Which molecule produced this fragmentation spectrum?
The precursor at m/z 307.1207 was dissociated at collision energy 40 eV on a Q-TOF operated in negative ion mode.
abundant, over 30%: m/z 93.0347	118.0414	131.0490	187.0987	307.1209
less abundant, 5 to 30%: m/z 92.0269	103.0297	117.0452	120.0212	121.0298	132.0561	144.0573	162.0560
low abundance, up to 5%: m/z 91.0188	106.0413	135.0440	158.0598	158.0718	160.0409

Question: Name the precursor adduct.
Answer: [M-H]-
Question: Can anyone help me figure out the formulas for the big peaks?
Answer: 187.0987 C10H11N4-, 162.0560 C9H8NO2-, 132.0561 C7H6N3-, 131.0490 C9H7O-, 121.0298 C7H5O2-, 118.0414 C6H4N3-, 103.0297 C6H3N2-, 93.0347 C6H5O-
Question: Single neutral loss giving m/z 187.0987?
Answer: C7H4O2
Question: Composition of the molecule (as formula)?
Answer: C17H16N4O2
Question: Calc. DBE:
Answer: 12
Question: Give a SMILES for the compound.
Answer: N#Cc1ccc(N2CCN(C(=O)c3ccc(O)cc3)CC2)cn1
